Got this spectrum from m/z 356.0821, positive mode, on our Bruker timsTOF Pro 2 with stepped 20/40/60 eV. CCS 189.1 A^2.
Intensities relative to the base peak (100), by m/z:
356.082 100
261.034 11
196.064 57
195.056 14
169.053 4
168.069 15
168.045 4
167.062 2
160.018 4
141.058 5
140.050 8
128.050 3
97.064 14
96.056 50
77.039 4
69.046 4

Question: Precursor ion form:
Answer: [M+H]+
Question: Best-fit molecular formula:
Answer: C16H13N5O3S
Question: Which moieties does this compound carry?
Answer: aniline nitrogen; sulfonamide; benzene ring; pyridine; pyrazole
Question: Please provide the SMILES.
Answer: Cn1nccc1NS(=O)(=O)c1cnc2onc(-c3ccccc3)c2c1
Question: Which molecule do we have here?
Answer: N-(1-methyl-1H-pyrazol-5-yl)-3-phenyl-[1,2]oxazolo[5,4-b]pyridine-5-sulfonamide
